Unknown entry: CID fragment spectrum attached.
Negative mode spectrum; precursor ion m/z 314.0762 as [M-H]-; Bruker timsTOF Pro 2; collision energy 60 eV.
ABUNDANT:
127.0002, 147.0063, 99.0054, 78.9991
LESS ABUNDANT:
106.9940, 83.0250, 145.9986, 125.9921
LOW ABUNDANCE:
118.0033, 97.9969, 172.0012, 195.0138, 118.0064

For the [M-H]- case the neutral comes to 314.0762 + 1.0073 = 315.0835 Da.
Elemental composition C13H12F3N3O3 (+1.3 ppm, RDBE 8), picked from 55 formulas within 10 ppm.
Key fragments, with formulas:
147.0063 C6H2F3O-, loss of C7H9N3O2
145.9986 C6HF3O-, loss of C7H10N3O2
127.0002 C6HF2O-, loss of C7H10FN3O2
118.0033 C5N3O-, loss of C8H11F3O2
99.0054 C5HF2-, loss of C8H10FN3O3
97.9969 C5F2-, loss of C8H11FN3O3
83.0250 C3H3N2O-, loss of C10H8F3NO2
Structure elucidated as CCC(NC(=O)c1cc(F)c(F)c(O)c1F)c1noc(C)n1; its formula is C13H12F3N3O3.
